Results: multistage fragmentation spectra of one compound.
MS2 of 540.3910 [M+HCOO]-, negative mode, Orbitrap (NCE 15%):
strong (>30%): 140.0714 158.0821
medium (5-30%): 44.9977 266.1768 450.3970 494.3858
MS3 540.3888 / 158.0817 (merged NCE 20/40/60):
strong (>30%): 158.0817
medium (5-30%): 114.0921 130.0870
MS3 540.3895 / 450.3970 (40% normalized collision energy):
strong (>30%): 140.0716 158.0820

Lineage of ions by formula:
C30H54NO7-, minus C23H42O4 gives C7H12NO3-
C30H54NO7-, minus C2H2O4 gives C28H52NO3-
Identify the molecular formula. C29H53NO5. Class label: Amino acids, peptides, and analogues. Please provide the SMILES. C(=O)NC(CC(C)C)C(=O)OC(CCCCCCCCCCC)CC1OC(=O)C1CCCCCC. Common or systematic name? orlistat.
